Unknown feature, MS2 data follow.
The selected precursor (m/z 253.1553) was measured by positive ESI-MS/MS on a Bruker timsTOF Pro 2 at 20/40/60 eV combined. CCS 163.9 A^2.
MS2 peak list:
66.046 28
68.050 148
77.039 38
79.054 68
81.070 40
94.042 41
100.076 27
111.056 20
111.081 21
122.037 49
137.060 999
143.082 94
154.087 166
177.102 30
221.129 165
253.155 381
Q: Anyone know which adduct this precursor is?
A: [M+H]+
Q: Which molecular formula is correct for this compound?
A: C13H20N2O3
Q: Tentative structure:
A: C1NCC(NC(=O)c2oc(CC)cc2C)C1OC
